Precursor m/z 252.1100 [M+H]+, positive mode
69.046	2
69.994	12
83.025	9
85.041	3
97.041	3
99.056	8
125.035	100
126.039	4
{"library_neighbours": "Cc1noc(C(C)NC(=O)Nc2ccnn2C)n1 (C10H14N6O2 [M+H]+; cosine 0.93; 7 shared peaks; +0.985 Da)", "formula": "C10H13N5O3", "precursor_ion": "C10H14N5O3+", "groups": "urea", "smiles": "N(C(=O)NC(C)c1nc(C)no1)c1cc(C)on1", "name": "1-[1-(3-methyl-1,2,4-oxadiazol-5-yl)ethyl]-3-(5-methyl-1,2-oxazol-3-yl)urea", "instrument": "Bruker timsTOF Pro 2", "collision_energy": "40 eV"}
